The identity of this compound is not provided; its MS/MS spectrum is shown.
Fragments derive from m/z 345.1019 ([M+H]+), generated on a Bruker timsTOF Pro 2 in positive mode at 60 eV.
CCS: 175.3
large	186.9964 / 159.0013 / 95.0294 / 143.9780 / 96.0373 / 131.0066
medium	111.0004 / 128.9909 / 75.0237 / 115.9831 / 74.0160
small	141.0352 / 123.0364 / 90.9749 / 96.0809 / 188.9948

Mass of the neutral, [M+H]+ basis: 345.1019 - 1.0073 = 344.0946 Da
Of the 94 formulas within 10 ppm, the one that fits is C15H18ClFN2O4 (+2.1 ppm, RDBE 7).
My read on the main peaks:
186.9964 C8H5ClFO2+, loss of C7H14N2O2
159.0013 C7H5ClFO+, loss of C8H14N2O3
143.9780 C6H2ClFO+, loss of C9H17N2O3
131.0066 C6H5ClF+, loss of C9H14N2O4
128.9909 C6H3ClF+, loss of C9H16N2O4
96.0373 C6H5F+, loss of C9H14ClN2O4
95.0294 C6H4F+, loss of C9H15ClN2O4
Structural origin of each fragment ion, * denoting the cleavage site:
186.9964 *C(=O)c1cc(OC)cc(Cl)c1F
159.0013 *c1cc(OC)cc(Cl)c1F
143.9780 *Oc1cc(*)c(F)c(Cl)c1
131.0066 *c1cc(*)c(F)c(Cl)c1
The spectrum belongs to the C15H18ClFN2O4 compound COc1cc(Cl)c(F)c(C(=O)N2CCCC(O)(CC(N)=O)C2)c1.
